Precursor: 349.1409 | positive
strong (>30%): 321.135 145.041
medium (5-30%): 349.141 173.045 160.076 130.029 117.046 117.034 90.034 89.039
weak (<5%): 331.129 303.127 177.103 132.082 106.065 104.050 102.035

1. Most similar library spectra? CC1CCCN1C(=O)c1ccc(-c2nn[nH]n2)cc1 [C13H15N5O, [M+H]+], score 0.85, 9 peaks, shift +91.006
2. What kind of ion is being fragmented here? [M+H]+
3. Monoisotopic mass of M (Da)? 348.1335
4. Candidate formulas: C18H16N6O2 (+0.4 ppm), C13H17ClN10 (+2.9 ppm), C14H25Cl2F3N2 (-3.1 ppm), C12H18F2N6O4 (-6.1 ppm), C9H23F2N6O2PS (+7.9 ppm); 83 CHNOPSFCl formulas within 10 ppm
5. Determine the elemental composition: C18H16N6O2
6. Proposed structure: O=C(NC1CCN(c2ccccc2)C1=O)c1ccc(-c2nnn[nH]2)cc1
7. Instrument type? Bruker timsTOF Pro 2
8. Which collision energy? stepped 20/40/60 eV
9. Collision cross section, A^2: 189.8
